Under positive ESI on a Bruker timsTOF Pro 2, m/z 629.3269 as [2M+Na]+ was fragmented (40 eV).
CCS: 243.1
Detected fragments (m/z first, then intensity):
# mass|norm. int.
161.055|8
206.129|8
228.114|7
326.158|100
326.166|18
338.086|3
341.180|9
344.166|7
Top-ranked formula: C15H21N5O2. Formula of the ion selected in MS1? C30H42N10NaO4+. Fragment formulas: 326.158 C15H21N5NaO2+, 206.129 C11H16N3O+. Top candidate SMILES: Cc1[nH]nc(C(=O)NC2CCCC2Oc2cnn(C)c2)c1C.
